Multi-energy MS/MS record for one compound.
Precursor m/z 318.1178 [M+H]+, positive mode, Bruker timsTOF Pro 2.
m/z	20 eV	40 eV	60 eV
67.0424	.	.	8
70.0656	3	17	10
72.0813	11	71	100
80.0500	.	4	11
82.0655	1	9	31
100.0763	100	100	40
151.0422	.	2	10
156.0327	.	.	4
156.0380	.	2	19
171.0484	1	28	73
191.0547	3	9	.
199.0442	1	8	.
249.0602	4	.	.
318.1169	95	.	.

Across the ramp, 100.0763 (C5H10NO+) is the base peak at the low end and 72.0813 (C4H10N+) at the high end.
What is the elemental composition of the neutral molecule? C12H14F3N5O2
Annotation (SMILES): C1NCC(c2nc(-c3cn(C)nc3C(F)(F)F)no2)OC1C
